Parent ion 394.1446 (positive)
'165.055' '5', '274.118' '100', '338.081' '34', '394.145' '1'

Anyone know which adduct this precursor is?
[M+H]+
Deduce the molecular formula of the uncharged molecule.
C18H23N3O5S
What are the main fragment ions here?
338.081 C14H16N3O5S+, 274.118 C14H16N3O3+, 165.055 C9H9O3+
Degree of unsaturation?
9
Translate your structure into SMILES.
N(C(=O)c1cccc(OC)c1OC)c1c2c(nn1C(C)(C)C)CS(=O)(=O)C2
MS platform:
Orbitrap ID-X
Collision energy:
NCE 15
